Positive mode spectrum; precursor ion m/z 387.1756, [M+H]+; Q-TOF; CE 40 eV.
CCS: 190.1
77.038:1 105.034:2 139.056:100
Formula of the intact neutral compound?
C18H27FN2O4S
Major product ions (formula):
139.056 C8H8FO+
How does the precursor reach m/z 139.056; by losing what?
C10H20N2O3S
Propose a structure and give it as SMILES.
C1(NS(=O)(=O)CC2CCCO2)CCN(Cc2ccc(OC)c(F)c2)CC1
